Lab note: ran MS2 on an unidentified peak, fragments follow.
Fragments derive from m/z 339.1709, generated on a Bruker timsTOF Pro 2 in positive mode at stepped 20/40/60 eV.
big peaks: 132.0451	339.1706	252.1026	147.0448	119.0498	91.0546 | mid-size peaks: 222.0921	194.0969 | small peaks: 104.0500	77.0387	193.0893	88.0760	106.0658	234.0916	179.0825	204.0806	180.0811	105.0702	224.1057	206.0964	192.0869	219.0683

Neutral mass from [M+H]+: 339.1709 - 1.0073 = 338.1636 Da.
Got 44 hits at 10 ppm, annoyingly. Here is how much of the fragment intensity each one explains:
C20H22N2O3 +1.7 ppm, 99%
C14H23N6O2P +4.8 ppm, 93%
C13H19FN8O2 +6.3 ppm, 99%
Result: C20H22N2O3 (+1.7 ppm, RDBE 11). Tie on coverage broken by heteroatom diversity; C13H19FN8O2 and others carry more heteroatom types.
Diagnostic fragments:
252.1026 C16H14NO2+, loss of morpholine (C4H9NO)
222.0921 C15H12NO+, loss of C5H11NO2
194.0969 C14H12N+, loss of C6H11NO3
147.0448 C9H7O2+, loss of C11H16N2O
132.0451 C8H6NO+, loss of C12H17NO2
119.0498 C8H7O+, loss of C12H16N2O2
91.0546 C7H7+, loss of C13H16N2O3; benzyl/tropylium
Structural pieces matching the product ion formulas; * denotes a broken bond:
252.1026 *Cc1ccccc1NC(=O)c1ccc2c(c1)COC2
147.0448 *C(=O)c1ccc2c(c1)COC2
132.0451 *Cc1ccccc1NC(*)=O
119.0498 *c1ccc2c(c1)COC2
Top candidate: N-{2-[(morpholin-4-yl)methyl]phenyl}-1,3-dihydro-2-benzofuran-5-carboxamide, C20H22N2O3, SMILES O=C(Nc1ccccc1CN1CCOCC1)c1ccc2c(c1)COC2
